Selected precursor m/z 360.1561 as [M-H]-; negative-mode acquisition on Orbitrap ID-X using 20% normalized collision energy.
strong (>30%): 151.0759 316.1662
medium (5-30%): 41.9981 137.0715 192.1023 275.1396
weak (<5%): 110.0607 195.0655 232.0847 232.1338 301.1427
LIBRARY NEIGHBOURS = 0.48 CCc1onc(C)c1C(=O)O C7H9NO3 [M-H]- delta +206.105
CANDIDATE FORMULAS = C18H23N3O5 (-1.1 ppm), C13H24ClN7O3 (+1.3 ppm), C9H25F2N9S2 (-2.4 ppm), C12H29Cl2N5O3 (-3.8 ppm); 31 CHNOPSFCl formulas within 5 ppm
FORMULA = C18H23N3O5
FRAGMENTS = 316.1662 C17H22N3O3-; 192.1023 C11H14NO2-; 151.0759 C9H11O2-
SMILES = COc1cc(OC)cc(C(C(=O)O)N2CCCC(c3nc(C)no3)C2)c1
